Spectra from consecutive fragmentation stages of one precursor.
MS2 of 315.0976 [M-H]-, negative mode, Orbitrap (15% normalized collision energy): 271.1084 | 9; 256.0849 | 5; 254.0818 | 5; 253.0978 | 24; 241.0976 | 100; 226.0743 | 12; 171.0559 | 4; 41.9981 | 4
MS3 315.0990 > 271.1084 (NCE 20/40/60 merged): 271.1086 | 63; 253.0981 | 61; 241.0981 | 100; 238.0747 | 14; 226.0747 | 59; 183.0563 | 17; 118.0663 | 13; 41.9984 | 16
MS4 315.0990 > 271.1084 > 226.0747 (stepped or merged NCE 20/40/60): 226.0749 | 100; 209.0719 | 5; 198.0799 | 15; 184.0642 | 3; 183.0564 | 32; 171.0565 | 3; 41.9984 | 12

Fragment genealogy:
C16H15N2O5- -(CO2)-> C15H15N2O3- -(C2H5O)-> C13H10N2O2-
{"formula": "C16H16N2O5", "smiles": "CC(NC(=O)c1noc2c1COCC2)(C(=O)O)c1ccccc1"}
